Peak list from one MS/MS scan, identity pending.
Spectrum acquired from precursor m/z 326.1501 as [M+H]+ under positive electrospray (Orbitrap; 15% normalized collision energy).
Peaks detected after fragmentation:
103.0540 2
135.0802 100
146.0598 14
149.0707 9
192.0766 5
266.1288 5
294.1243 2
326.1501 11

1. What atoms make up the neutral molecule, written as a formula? C18H19N3O3
2. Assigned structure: COC(C)(c1ccccc1)c1nc(-c2ccc(C)n(C)c2=O)no1
